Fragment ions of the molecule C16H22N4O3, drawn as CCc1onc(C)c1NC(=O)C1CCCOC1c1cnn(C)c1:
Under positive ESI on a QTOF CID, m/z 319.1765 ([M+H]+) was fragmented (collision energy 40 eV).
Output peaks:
67.0540 (6) 80.0488 (6) 83.0487 (6) 83.0607 (8) 93.0573 (6) 94.0653 (15) 95.0608 (100) 97.0400 (8) 107.0600 (7) 107.0737 (8)
108.0812 (14) 109.0404 (58) 109.0764 (6) 121.0764 (39) 122.0974 (11) 133.0770 (34) 147.0915 (8) 149.1073 (34) 165.1031 (6) 167.1182 (19)
